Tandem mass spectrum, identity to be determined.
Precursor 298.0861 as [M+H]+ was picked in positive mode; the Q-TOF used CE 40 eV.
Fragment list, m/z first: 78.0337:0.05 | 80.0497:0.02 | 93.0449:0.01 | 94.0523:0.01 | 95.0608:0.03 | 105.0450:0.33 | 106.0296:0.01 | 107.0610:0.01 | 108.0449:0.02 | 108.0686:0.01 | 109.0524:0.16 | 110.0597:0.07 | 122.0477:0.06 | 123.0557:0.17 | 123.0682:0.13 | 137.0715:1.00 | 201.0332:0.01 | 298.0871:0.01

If [M+H]+ is correct, the neutral compound is 298.0861 - 1.0073 = 297.0788 Da.
A 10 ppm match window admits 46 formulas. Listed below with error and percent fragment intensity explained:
C10H9F2N7O2 +0.8 ppm, 100%
C12H15N3O4S +1.7 ppm, 100%
C15H12ClN5 +2.4 ppm, 100%
C13H11N7S -2.8 ppm, 100%
C16H7N7 +8.5 ppm, 100%
Equal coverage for C12H15N3O4S and C16H7N7 in the MS/MS; the formula we report is C12H15N3O4S (+1.7 ppm, RDBE 7).
With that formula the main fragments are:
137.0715 C7H9N2O+, loss of C5H7NO3S
123.0682 C7H9NO+, loss of C5H7N2O3S
123.0557 C6H7N2O+, loss of C6H9NO3S
109.0524 C6H7NO+, loss of C6H9N2O3S
105.0450 C6H5N2+, loss of C6H11NO4S
Cleaved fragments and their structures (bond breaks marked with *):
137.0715 *NCc1ccnc(OC)c1
123.0682 *Cc1ccnc(OC)c1
123.0557 *NCc1ccnc(O*)c1
109.0524 *c1ccnc(OC)c1
We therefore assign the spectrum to COc1cc(CNS(=O)(=O)c2c(C)noc2C)ccn1, a compound of formula C12H15N3O4S.
